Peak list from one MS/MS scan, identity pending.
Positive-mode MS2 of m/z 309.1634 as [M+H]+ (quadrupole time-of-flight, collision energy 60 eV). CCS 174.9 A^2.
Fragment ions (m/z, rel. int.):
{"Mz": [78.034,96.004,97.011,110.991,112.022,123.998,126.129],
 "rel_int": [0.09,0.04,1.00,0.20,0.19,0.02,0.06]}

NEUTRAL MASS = 308.1558
PRECURSOR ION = C16H25N2O2S+
FRAGMENTS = 126.129 C8H16N+, 112.022 C5H6NS+, 110.991 C5H3OS+, 97.011 C5H5S+, 78.034 C5H4N+
FORMULA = C16H24N2O2S
RDBE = 6
GROUPS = amide, piperidine, thiophene
SMILES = CCC1(C)CCCN(C(=O)c2ccc(CNC(C)=O)s2)C1
